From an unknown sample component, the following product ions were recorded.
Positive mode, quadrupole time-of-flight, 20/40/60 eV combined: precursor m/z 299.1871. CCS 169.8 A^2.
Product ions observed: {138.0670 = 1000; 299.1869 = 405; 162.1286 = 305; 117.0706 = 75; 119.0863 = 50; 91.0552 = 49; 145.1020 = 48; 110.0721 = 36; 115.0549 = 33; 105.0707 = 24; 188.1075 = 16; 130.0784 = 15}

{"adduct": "[M+H]+", "formula": "C17H22N4O", "smiles": "Cc1cc(NC(=O)N2CCCc3ccccc3CC2)n(C)n1", "name": "N-(1,3-dimethyl-1H-pyrazol-5-yl)-1,2,3,4,5,6-hexahydro-3-benzazocine-3-carboxamide"}
